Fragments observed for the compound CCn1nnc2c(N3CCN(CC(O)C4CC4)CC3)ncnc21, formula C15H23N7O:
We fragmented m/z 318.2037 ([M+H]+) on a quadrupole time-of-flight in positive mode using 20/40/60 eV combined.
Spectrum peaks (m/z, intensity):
118.041 = 10
119.037 = 18 [C5H3N4+]
120.057 = 7
134.073 = 11
135.068 = 41
161.083 = 27
191.105 = 62 [C8H11N6+]
217.121 = 36 [C10H13N6+]
257.152 = 6 [C13H17N6+]
274.178 = 14 [C13H20N7+]
300.193 = 100 [C15H22N7+]
318.204 = 85 [C15H24N7O+]
CCS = 182.1
